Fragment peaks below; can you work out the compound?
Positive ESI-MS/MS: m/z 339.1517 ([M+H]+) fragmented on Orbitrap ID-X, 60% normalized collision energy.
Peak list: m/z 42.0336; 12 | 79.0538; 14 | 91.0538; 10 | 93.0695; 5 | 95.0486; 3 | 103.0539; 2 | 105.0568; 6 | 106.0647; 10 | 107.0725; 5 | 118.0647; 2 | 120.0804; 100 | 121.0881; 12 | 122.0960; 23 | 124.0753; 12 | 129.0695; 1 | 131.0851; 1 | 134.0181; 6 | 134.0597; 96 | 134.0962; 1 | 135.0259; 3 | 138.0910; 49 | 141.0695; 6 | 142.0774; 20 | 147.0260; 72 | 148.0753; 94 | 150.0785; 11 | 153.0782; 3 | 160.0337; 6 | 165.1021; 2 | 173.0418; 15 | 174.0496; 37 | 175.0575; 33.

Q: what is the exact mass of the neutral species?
338.1453
Formula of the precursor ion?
C20H23N2OS+
Key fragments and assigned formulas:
175.0575 C11H11S+; 174.0496 C11H10S+; 173.0418 C11H9S+; 148.0753 C9H10NO+; 147.0260 C9H7S+; 134.0597 C8H8NO+; 122.0960 C8H12N+; 120.0804 C8H10N+
Formula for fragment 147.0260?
C9H7S+
Precursor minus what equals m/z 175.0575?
C9H12N2O
Give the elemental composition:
C20H22N2OS
Total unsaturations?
11
Which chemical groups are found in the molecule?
amide; aniline nitrogen; benzene ring; thiophene
Top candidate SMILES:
CC(Cc1csc2ccccc12)NC(=O)c1cccc(N(C)C)c1
